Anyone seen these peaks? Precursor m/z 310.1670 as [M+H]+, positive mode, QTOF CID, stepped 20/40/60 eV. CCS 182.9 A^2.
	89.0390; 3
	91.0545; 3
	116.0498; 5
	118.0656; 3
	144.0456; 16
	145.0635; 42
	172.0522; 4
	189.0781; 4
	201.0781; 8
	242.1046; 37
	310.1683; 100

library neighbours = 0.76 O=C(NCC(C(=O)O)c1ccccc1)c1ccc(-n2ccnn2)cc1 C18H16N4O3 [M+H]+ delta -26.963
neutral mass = 309.1590
formula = C17H19N5O
rdbe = 11
smiles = CC(C1CC1)N(CCC#N)C(=O)c1ccc(-n2ccnn2)cc1
